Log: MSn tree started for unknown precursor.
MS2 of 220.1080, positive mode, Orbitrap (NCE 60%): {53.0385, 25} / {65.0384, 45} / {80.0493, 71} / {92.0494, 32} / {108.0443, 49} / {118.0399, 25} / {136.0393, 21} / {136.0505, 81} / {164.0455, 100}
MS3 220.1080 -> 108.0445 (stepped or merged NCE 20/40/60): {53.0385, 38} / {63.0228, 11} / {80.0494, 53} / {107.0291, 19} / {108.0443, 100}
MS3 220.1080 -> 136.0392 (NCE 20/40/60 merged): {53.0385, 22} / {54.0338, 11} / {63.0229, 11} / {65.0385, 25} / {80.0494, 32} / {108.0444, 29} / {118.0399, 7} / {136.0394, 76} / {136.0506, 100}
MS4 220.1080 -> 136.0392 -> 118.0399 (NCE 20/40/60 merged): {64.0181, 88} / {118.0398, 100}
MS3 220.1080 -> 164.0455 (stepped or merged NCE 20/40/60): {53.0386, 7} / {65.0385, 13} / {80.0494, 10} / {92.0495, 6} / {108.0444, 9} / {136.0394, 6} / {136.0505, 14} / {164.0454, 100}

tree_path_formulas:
C11H14N3O2+ -(C4H8)-> C7H6N3O2+
Q: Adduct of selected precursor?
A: [M+H]+
Q: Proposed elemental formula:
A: C11H13N3O2
Q: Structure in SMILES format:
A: CCC(C)n1ncc2cc(C(=O)O)cnc21
